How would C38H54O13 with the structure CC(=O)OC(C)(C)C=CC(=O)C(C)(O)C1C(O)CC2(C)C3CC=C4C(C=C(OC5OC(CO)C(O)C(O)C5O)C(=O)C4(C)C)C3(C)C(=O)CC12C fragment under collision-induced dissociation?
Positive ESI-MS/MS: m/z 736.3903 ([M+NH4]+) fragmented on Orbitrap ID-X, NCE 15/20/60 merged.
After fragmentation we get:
# Intermediate (5 to 30%)
67.0539 [C5H7+]; 91.0540 [C7H7+]; 95.0488 [C6H7O+]; 97.0645 [C6H9O+]; 105.0696 [C8H9+]; 107.0853 [C8H11+]; 109.1007 [C8H13+]; 111.0801 [C7H11O+]; 119.0852 [C9H11+]; 123.0800 [C8H11O+]; 133.1008 [C10H13+]; 135.0802 [C9H11O+]; 147.0801 [C10H11O+]; 159.1167 [C12H15+]; 161.0958 [C11H13O+]; 173.0963 [C12H13O+]; 187.1117 [C13H15O+]; 461.2690 [C30H37O4+]
# Dominant (over 30%)
479.2791 [C30H39O5+]; 497.2896 [C30H41O6+]
